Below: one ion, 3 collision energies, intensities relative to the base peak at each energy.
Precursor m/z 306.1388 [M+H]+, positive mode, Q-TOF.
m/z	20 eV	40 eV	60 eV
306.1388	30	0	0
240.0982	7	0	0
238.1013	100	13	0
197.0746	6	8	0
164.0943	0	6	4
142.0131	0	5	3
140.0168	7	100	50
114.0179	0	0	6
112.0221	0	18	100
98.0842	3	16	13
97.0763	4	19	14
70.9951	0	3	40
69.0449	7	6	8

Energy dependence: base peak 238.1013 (C11H16N3OS+) at low CE -> 112.0221 (C5H6NS+) at high CE.
Q: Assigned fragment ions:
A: 238.1013 C11H16N3OS+; 140.0168 C6H6NOS+; 112.0221 C5H6NS+; 98.0842 C5H10N2+; 97.0763 C5H9N2+
Q: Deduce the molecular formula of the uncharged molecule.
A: C14H19N5OS
Q: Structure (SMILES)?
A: Cc1nc(C)c(C(=O)N2CCN(C)C(c3ncc[nH]3)C2)s1
